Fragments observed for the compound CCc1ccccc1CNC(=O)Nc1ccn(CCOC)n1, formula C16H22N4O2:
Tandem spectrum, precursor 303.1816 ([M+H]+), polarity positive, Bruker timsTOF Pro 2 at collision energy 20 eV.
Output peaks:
303.182;31 [C16H23N4O2+]
286.155;12 [C16H20N3O2+]
260.176;17
197.104;3 [C8H13N4O2+]
180.077;6 [C8H10N3O2+]
168.077;3 [C7H10N3O2+]
119.086;100 [C9H11+]
117.070;2 [C9H9+]
Ion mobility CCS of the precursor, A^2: 173.2
